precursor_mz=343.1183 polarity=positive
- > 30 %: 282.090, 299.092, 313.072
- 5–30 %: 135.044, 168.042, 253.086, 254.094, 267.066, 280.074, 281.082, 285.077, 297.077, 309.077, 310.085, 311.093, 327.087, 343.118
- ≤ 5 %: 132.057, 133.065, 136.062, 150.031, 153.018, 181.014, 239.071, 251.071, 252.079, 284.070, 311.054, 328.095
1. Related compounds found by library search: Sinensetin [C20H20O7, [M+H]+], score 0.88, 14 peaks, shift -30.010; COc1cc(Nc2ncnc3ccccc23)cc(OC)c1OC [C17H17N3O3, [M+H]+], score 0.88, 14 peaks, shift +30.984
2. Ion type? [M+H]+
3. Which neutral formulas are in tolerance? C16H19FO7 (-1.3 ppm), C15H14F4N4O (+1.9 ppm), C19H18O6 (+2.0 ppm), C17H20F2O3S (+2.6 ppm), C12H16ClFN8O (-2.7 ppm); 39 CHNOPSFCl formulas within 5 ppm
4. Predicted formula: C19H18O6
5. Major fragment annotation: 313.072 C17H13O6+, 299.092 C17H15O5+, 282.090 C17H14O4+
6. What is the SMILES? COc1ccc(-c2cc(=O)c3c(OC)c(OC)c(OC)cc3o2)cc1
7. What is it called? Scutellarein tetramethyl ether
8. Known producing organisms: Orthosiphon grandiflorus, Orthosiphon aristatus, Citrus reticulata and others
9. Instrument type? Orbitrap ID-X
10. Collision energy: NCE 45%
